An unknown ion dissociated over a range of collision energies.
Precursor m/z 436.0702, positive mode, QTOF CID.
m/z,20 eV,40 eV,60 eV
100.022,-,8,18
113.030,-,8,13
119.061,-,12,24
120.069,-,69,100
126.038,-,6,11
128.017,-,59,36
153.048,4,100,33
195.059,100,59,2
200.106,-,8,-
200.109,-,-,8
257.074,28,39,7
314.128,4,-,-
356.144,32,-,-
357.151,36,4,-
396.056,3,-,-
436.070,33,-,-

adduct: [M+H]+
formula: C19H22BrN3O2S
smiles: c1c(C)c(Br)cc2c1OC(C)CN2Cc1csc(N(C(C)=O)C2CC2)n1
